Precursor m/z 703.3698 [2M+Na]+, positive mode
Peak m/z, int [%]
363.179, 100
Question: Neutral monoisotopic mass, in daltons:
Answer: 340.1899
Question: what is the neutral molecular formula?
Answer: C19H24N4O2
Question: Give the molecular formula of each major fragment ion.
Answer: 363.179 C19H24N4NaO2+
Question: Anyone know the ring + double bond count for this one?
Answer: 10
Question: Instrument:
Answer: Bruker timsTOF Pro 2
Question: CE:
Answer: 40 eV
Question: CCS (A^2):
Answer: 266.9
